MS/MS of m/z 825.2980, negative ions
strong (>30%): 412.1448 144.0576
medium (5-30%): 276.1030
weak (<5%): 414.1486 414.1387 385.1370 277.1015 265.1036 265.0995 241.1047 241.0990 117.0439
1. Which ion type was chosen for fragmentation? [2M-H]-
2. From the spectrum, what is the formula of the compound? C20H23N5O3S
3. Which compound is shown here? N-[3-(diethylsulfamoyl)-4-methylphenyl]-1-(pyridin-3-yl)-1H-pyrazole-4-carboxamide
4. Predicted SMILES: CCN(CC)S(=O)(=O)c1cc(NC(=O)c2cnn(-c3cccnc3)c2)ccc1C
5. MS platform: Bruker timsTOF Pro 2
6. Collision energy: 60 eV
7. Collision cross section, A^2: 274.2
